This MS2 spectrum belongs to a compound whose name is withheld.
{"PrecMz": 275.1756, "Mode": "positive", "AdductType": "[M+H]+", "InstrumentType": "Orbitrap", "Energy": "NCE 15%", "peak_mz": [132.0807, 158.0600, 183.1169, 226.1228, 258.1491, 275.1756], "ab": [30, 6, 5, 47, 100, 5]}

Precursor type [M+H]+; M(neutral) = 275.1756 - 1.0073 = 274.1683 Da.
Tolerance 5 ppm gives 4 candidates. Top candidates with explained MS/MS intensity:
C16H22N2O2 +0.7 ppm, 75%
C9H22N8S -1.8 ppm, 54%
C13H23FN2O3 -3.5 ppm, 0%
C11H23ClN6 +3.8 ppm, 0%
C16H22N2O2 explains m/z 158.0600 as C10H8NO+, a fragment for which C9H22N8S has no subformula.
Fragments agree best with C16H22N2O2, which has 7 rings plus double bonds and a +0.7 ppm error.
Product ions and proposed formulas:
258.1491 C16H20NO2+, loss of ammonia (H3N)
226.1228 C15H16NO+, loss of CH7NO
158.0600 C10H8NO+, loss of C6H15NO
132.0807 C9H10N+, loss of C7H13NO2
Confirmed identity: N-[(1R,2R)-1-amino-2,3-dihydro-1H-inden-2-yl]-2-(1-methoxycyclobutyl)acetamide, C16H22N2O2, COC1(CC(=O)NC2Cc3ccccc3C2N)CCC1
